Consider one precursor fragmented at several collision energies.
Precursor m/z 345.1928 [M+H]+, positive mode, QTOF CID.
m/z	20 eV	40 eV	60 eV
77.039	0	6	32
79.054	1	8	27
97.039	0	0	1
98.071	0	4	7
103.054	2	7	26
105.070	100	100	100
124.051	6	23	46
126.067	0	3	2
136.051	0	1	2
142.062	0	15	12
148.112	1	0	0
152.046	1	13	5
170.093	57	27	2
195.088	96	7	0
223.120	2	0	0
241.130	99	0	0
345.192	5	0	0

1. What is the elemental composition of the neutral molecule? C18H24N4O3
2. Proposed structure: CN(CC(=O)Nc1c(C(=O)OCC)cnn1C)C(C)c1ccccc1
3. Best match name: ethyl 1-methyl-5-{2-[methyl(1-phenylethyl)amino]acetamido}-1H-pyrazole-4-carboxylate
